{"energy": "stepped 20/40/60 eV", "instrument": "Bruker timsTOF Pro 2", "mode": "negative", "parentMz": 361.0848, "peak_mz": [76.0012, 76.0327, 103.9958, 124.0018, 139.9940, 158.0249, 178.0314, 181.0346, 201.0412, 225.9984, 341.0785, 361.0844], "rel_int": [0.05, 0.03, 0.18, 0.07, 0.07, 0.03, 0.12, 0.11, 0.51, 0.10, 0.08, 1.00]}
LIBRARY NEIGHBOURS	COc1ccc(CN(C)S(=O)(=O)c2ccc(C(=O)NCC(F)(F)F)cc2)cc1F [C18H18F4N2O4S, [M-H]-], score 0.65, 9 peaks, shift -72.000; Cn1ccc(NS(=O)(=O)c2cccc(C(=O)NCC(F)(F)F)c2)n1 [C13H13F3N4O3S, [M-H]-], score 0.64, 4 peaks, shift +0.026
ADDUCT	[M-H]-
NEUTRAL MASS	362.0912
FORMULA	C15H17F3N2O3S
NEUTRAL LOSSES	FH (hydrogen fluoride) to 341.0785
SMILES	C=CCN(C1CC1)S(=O)(=O)c1ccc(C(=O)NCC(F)(F)F)cc1
NAME	4-[cyclopropyl(prop-2-en-1-yl)sulfamoyl]-N-(2,2,2-trifluoroethyl)benzamide
